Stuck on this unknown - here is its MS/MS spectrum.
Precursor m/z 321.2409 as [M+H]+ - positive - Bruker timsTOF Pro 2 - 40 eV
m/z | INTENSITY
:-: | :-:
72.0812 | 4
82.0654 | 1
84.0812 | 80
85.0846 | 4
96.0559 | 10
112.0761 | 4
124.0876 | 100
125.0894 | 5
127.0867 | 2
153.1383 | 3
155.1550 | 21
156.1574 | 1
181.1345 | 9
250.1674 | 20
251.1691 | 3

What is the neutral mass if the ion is [M+H]+? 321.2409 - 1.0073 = 320.2336 Da.
13 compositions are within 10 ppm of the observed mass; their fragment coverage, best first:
C16H28N6O +3.6 ppm, 95%
C14H33N4O2P -1.5 ppm, 51%
C15H33ClN4O -2.1 ppm, 47%
C16H36N2S2 +5.1 ppm, 47%
C15H32N2O5 +7.8 ppm, 47%
Most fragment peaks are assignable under C16H28N6O, so it is kept (+3.6 ppm, RDBE 6).
Proposed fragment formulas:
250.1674 C12H20N5O+, loss of pyrrolidine (C4H9N)
181.1345 C10H17N2O+, loss of C6H12N4
155.1550 C9H19N2+, loss of C7H10N4O
124.0876 C6H10N3+, loss of C10H19N3O
112.0761 C6H10NO+, loss of C10H19N5
96.0559 C4H6N3+, loss of C12H23N3O
84.0812 C5H10N+, loss of C11H19N5O
Bond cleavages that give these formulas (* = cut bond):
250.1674 *CC1CCCN1C(=O)NCc1nn(CC)nc1C
181.1345 *C(=O)N1CCCC1CN1CCCC1
155.1550 *N1CCCC1CN1CCCC1
124.0876 *Cc1nn(CC)nc1C
Compound: CCn1nc(C)c(CNC(=O)N2CCCC2CN2CCCC2)n1; Formula: C16H28N6O
